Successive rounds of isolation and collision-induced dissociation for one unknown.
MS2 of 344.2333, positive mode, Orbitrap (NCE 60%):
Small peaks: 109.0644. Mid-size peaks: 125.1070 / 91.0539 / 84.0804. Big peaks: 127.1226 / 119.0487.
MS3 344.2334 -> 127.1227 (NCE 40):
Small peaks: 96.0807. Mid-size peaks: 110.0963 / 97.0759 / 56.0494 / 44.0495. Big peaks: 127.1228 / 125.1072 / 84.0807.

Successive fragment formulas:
C20H30N3O2+ -(C13H15NO2)-> C7H15N2+
How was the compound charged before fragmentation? [M+H]+. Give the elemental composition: C20H29N3O2. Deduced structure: Cc1ccc(C(=O)NC(C(=O)N2CCN3CCCC3C2)C(C)C)cc1.
